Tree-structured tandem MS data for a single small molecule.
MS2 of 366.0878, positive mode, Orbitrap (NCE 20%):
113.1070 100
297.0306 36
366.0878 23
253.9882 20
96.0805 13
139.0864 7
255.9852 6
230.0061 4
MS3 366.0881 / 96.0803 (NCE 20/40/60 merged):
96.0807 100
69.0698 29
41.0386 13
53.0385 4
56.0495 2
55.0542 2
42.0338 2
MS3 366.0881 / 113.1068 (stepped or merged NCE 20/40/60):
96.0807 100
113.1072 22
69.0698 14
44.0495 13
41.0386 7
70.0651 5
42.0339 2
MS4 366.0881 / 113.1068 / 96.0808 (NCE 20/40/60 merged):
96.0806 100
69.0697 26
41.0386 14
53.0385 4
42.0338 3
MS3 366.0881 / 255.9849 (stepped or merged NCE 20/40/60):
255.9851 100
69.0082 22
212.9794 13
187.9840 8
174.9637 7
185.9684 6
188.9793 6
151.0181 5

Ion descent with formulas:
C16H18Cl2N5O+, minus C10H8Cl2N4O gives C6H10N+
C16H18Cl2N5O+, minus C10H5Cl2N3O gives C6H13N2+, minus H3N gives C6H10N+
Q: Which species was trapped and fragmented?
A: [M+H]+
Q: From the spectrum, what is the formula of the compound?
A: C16H17Cl2N5O
Q: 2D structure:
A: c1cc(Cl)cc(Cl)c1-n1ccc(NC(=O)NCCN2CC=CC2)n1
